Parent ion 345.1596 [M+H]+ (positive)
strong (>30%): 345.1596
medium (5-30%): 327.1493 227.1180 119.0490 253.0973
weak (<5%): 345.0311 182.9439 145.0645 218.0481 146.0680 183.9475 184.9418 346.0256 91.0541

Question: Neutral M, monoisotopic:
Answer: 344.1525
Question: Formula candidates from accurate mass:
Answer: C22H20N2O2 (-0.4 ppm), C15H25F4O2P (-1.5 ppm), C12H26F2N4OS2 (+2.1 ppm), C9H19F3N8O3 (-2.6 ppm), C15H17FN8O (+4.0 ppm); 31 CHNOPSFCl formulas within 5 ppm
Question: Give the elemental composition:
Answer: C22H20N2O2
Question: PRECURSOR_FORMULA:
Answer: C22H21N2O2+
Question: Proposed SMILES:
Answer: Cc1ccc(NC(=O)c2cccc(NC(=O)Cc3ccccc3)c2)cc1
Question: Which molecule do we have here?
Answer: N-(4-methylphenyl)-3-[(phenylacetyl)amino]benzamide
Question: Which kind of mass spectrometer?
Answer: Orbitrap ID-X
Question: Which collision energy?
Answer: 20% (normalized)
